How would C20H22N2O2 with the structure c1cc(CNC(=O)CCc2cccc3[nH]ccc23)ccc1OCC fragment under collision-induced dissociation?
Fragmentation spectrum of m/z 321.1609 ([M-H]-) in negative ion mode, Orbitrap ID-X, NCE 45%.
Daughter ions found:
41.9980 107; 120.0448 680; 129.0577 212; 142.0654 623; 162.0552 156; 187.0867 1000; 215.1180 123; 321.1599 376
